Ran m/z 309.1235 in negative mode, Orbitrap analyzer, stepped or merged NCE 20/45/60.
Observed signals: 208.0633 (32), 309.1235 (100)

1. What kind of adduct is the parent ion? [M-H]-
2. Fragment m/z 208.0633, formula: C13H8N2O-
3. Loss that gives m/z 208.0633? C5H9O2
4. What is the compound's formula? C18H18N2O3
5. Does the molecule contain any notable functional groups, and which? amide; lactam; methoxy; benzene ring
6. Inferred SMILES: COc1cccc(C(=O)N2c3ccccc3NC(=O)CC2C)c1
